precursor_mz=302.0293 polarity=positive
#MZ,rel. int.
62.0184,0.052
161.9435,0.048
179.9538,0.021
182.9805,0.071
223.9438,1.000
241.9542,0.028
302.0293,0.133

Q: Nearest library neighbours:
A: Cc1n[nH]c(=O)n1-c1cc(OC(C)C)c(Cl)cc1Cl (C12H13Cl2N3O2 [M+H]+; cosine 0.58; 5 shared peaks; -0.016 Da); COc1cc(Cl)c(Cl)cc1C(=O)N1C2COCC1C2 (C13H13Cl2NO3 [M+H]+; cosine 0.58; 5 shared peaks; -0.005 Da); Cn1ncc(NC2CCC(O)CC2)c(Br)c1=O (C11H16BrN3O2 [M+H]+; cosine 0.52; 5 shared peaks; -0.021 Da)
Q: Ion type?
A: [M+H]+
Q: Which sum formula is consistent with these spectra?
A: C14H12BrN3
Q: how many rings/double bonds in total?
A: 10
Q: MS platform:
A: Orbitrap ID-X
Q: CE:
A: NCE 15
